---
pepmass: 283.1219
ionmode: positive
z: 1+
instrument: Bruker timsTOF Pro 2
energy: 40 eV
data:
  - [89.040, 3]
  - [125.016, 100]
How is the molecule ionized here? [M+H]+. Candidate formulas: C14H19ClN2O2 (+4.0 ppm), C12H15FN4O3 (+6.4 ppm), C10H23N2O3PS (-7.4 ppm); 26 CHNOPSFCl formulas within 10 ppm. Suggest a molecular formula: C14H19ClN2O2. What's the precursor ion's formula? C14H20ClN2O2+. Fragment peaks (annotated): 125.016 C7H6Cl+. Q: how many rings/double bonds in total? 6. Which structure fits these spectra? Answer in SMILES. Clc1ccc(CNCC2(C(N)=O)CCOCC2)cc1. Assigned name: 4-({[(4-chlorophenyl)methyl]amino}methyl)oxane-4-carboxamide.
